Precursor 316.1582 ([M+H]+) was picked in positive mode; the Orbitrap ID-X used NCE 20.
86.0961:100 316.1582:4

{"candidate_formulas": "C15H23ClFN3O (-1.4 ppm), C15H25NO4S (+1.6 ppm), C16H21N5S (-2.7 ppm); 16 CHNOPSFCl formulas within 5 ppm", "formula": "C16H21N5S", "precursor_ion": "C16H22N5S+", "rdbe": "9", "name": "N-ethyl-N-{[6-(2-phenylethyl)[1,2,4]triazolo[3,4-b][1,3,4]thiadiazol-3-yl]methyl}ethanamine", "smiles": "CCN(CC)Cc1nnc2sc(CCc3ccccc3)nn12"}
